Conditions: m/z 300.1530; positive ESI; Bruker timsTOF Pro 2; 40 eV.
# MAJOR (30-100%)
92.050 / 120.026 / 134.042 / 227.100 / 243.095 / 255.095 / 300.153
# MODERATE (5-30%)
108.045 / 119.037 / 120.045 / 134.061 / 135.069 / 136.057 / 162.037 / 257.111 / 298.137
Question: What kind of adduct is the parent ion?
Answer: [M+H]+
Question: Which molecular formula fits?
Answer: C14H19F2N3O2
Question: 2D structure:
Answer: CN(C)Cc1ccc(C(=O)N2CCOCC(F)(F)C2)cn1
